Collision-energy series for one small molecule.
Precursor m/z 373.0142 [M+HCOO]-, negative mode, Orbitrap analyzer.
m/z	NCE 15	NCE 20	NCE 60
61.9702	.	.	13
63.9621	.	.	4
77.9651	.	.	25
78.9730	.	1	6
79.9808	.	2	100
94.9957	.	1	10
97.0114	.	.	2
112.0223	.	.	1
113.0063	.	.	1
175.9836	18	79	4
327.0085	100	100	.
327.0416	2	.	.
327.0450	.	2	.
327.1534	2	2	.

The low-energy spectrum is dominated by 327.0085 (C10H10F3N2O3S2-), the high-energy spectrum by 79.9808 (H2NO2S-).
{"fragments": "327.0085 C10H10F3N2O3S2-; 79.9808 H2NO2S-; 77.9651 NO2S-; 61.9702 NOS-", "formula": "C10H11F3N2O3S2", "smiles": "C(=O)(Cc1ccc(S(N)(=O)=O)s1)NC1(C(F)(F)F)CC1"}
